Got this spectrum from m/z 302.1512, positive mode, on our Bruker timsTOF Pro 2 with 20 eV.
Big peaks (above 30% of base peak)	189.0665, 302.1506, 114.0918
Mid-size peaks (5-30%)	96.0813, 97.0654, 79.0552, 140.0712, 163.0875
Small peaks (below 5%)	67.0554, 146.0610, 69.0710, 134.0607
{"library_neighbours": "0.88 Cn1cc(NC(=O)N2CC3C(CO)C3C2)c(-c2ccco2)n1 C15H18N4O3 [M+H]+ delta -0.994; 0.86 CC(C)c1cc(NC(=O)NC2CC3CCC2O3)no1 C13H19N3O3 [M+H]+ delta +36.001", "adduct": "[M+H]+", "neutral_mass": "301.1426", "formula": "C16H19N3O3", "rdbe": "9", "groups": "alcohol; urea; benzene ring; piperidine; pyrrolidine", "smiles": "O=C(NCCc1noc2ccccc12)N1CC2C(CO)C2C1"}
